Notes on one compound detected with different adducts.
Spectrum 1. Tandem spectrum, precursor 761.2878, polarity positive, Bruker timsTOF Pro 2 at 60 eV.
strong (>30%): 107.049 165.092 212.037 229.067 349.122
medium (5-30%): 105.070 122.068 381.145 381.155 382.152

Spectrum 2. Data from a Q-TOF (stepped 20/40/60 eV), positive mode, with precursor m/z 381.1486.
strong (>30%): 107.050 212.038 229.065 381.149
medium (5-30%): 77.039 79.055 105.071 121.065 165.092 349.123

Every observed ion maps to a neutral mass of 380.1403 from 761.2878 as [2M+H]+, 380.1413 from 381.1486 as [M+H]+.
Formula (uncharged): C18H24N2O5S. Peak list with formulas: from the [M+H]+ precursor, 349.123 C17H21N2O4S+, 212.038 C9H10NO3S+, 165.092 C10H13O2+, 107.050 C7H7O+, 105.071 C8H9+. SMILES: COCc1ccc(C2CCCN2CCOc2ccc(S(N)(=O)=O)cc2)o1.
